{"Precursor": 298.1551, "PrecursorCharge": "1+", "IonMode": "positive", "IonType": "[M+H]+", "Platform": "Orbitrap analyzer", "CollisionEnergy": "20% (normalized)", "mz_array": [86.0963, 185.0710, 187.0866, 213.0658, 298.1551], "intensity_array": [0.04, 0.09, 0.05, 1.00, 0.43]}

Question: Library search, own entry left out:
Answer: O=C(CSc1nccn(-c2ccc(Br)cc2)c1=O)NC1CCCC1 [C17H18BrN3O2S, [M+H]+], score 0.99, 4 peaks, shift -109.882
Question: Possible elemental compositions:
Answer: C8H21FN7O2P (0.0 ppm), C17H19N3O2 (+0.3 ppm), C10H19N9S (-2.0 ppm), C9H23N5O4S (+2.5 ppm), C12H20ClN7 (+3.2 ppm); 11 CHNOPSFCl formulas within 5 ppm
Question: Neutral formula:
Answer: C17H19N3O2
Question: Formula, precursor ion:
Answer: C17H20N3O2+
Question: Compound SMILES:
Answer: CN(CC1CC1)C(=O)Cn1ccc(-c2ccccc2)nc1=O
